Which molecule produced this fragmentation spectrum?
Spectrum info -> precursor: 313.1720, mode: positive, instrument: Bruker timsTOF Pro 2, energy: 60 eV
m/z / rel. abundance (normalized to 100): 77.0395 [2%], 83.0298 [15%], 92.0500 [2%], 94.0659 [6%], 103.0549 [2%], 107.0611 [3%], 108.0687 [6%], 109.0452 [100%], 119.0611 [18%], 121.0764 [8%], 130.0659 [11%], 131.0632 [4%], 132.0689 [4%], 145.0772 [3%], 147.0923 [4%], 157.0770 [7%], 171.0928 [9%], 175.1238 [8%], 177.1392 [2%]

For [M+H]+ the neutral molecule weighs 313.1720 - 1.0073 = 312.1647.
27 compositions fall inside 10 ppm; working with C19H21FN2O (+3.0 ppm; RDBE 10).
Peak-by-peak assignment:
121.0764 C7H9N2+, loss of C12H13FO
109.0452 C7H6F+, loss of C12H16N2O; fluorobenzyl
108.0687 C6H8N2+, loss of C13H14FO
Annotated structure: 2-(3-fluorophenyl)-N-[2-(piperidin-1-yl)phenyl]acetamide (C19H21FN2O), O=C(Cc1cccc(F)c1)Nc1ccccc1N1CCCCC1
